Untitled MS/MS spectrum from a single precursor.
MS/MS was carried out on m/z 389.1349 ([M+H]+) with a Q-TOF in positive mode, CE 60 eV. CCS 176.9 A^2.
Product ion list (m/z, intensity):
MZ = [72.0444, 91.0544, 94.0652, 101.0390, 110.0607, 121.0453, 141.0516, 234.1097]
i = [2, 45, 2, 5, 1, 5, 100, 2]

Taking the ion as [M+H]+, the neutral mass is 389.1349 - 1.0073 = 388.1276 Da.
Taking C17H22F2N2O4S from the 145 candidates at 10 ppm (+2.0 ppm error, RDBE 7).
Working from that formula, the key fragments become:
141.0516 C8H7F2+, loss of C9H16N2O4S
121.0453 C8H6F+, loss of C9H17FN2O4S
101.0390 C8H5+, loss of C9H18F2N2O4S
91.0544 C7H7+, loss of C10H16F2N2O4S; benzyl/tropylium
Suggested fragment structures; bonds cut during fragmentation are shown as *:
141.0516 *Cc1ccc(C(F)F)cc1
91.0544 *Cc1ccc(*)cc1
Correct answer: C1COC2CC(C(=O)N(C)C)N(S(=O)(=O)Cc3ccc(C(F)F)cc3)C12 with formula C17H22F2N2O4S
